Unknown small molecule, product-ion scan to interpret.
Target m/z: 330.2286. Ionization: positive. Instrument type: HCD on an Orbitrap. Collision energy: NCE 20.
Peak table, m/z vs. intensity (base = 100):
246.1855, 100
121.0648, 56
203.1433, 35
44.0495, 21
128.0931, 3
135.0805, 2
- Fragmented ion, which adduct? [M+H]+
- Precursor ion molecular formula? C18H28N5O+
- Give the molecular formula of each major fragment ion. 246.1855 C16H24NO+; 203.1433 C14H19O+; 121.0648 C8H9O+
- Formula: C18H27N5O
- Contained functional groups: methoxy; secondary amine; benzene ring
- Molecular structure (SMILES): c1cc(OC)ccc1C1(CNC(C)c2nnnn2C)CCCCC1
